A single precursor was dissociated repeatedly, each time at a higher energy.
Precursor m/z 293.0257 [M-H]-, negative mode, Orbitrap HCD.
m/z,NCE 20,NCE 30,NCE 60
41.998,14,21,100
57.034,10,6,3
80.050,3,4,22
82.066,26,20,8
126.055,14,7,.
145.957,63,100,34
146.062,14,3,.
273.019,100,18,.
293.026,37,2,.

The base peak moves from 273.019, C11H11Cl2N2O2-, at the lowest energy to 41.998, CNO-, at the highest.
Question: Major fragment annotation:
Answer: 273.019 C11H11Cl2N2O2-; 145.957 C5H2Cl2N-; 126.055 C6H8NO2-; 82.066 C5H8N-; 80.050 C5H6N-; 41.998 CNO-
Question: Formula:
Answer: C11H13Cl2FN2O2
Question: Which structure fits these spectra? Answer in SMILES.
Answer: CC(C)(O)C(F)CNC(=O)c1cnc(Cl)cc1Cl
Question: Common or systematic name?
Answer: (R)-4,6-DICHLORO-N-(2-FLUORO-3-HYDROXY-3-METHYLBUTYL)NICOTINAMIDE
